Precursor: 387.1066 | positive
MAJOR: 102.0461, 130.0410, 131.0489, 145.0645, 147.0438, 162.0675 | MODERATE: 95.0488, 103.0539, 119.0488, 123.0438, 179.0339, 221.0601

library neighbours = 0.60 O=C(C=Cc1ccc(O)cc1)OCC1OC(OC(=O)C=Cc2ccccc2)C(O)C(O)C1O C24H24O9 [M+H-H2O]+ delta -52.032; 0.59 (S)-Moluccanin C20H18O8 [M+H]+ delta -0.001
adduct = [M+H]+
formula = C20H18O8
fragments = 147.0438 C9H7O2+, 131.0489 C9H7O+, 130.0410 C9H6O+
rdbe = 12
class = Lignans, neolignans and related compounds / Coumarinolignans
smiles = c1(O)ccc(C2Oc3c(OC)cc4ccc(=O)oc4c3OC2CO)cc1OC
name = Cleomiscosin A
reported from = Hibiscus taiwanensis, Brucea javanica and 10 more
instrument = Orbitrap ID-X
collision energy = NCE 60%
